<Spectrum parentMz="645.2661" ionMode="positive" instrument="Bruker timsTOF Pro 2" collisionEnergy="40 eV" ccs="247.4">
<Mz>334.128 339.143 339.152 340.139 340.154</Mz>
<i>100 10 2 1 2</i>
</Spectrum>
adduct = [2M+Na]+
formula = C16H17N5O2
fragments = 334.128 C16H17N5NaO2+
